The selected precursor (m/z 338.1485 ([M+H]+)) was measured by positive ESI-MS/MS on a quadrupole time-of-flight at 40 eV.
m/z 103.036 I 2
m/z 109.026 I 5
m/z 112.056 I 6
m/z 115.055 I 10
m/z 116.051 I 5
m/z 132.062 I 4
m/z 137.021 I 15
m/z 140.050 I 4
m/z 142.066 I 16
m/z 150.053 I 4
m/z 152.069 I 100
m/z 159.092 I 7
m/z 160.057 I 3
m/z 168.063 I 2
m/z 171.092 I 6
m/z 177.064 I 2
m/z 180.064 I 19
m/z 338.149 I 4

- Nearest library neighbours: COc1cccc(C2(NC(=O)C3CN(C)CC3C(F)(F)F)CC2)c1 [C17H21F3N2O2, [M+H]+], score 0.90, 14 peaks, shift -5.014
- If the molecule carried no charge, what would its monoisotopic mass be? 337.1402
- Candidate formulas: C9H17F2N9O3 (-3.0 ppm), C17H18F3N3O (+3.0 ppm), C10H21FN7O3P (-4.5 ppm), C12H19N9OS (-6.2 ppm), C13H25Cl2N5O (-7.1 ppm); 48 CHNOPSFCl formulas within 10 ppm
- Assigned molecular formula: C17H18F3N3O
- What's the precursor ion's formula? C17H19F3N3O+
- Fragment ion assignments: 180.064 C7H9F3NO+, 171.092 C11H11N2+, 159.092 C7H12FN2O+, 152.069 C6H9F3N+, 142.066 C7H9FNO+, 137.021 C5H4F3O+, 112.056 C6H7FN+, 109.026 C4H4F3+
- Which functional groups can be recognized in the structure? amide, tertiary amine, nitrile, benzene ring, pyrrolidine, trifluoromethyl
- Top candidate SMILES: CN1CC(C(=O)NC2(c3cccc(C#N)c3)CC2)C(C(F)(F)F)C1
